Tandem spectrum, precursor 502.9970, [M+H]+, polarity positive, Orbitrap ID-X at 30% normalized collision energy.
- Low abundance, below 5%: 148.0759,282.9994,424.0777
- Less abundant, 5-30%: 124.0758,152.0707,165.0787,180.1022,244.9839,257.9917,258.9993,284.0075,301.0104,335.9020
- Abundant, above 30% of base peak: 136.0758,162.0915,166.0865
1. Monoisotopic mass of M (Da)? 501.9892
2. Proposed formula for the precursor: C22H21Br2N2O2+
3. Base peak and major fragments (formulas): 166.0865 C9H12NO2+; 162.0915 C10H12NO+; 136.0758 C8H10NO+
4. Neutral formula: C22H20Br2N2O2
5. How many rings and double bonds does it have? 13
6. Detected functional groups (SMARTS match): alcohol; methoxy; aniline nitrogen; benzene ring; indole; aryl bromide
7. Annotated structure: c1(Br)ccc2c(c1)c1cc(Br)ccc1n2CC(O)CNc1cccc(OC)c1
8. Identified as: P7C3-OMe
